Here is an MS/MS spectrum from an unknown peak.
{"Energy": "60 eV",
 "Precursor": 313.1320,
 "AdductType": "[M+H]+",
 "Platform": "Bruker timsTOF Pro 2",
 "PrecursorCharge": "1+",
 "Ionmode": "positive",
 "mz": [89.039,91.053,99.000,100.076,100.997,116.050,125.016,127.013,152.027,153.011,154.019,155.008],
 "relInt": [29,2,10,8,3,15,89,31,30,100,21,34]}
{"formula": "C15H21ClN2O3", "smiles": "Cc1ccc(C(=O)NC(CO)CN2CCOCC2)c(Cl)c1"}
